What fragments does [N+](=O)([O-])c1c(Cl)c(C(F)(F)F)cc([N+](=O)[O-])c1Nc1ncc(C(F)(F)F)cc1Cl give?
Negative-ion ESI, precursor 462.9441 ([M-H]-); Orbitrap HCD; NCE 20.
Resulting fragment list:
45.9930 (67), 386.9519 (12), 397.9759 (61), 415.9420 (100), 462.9429 (89)
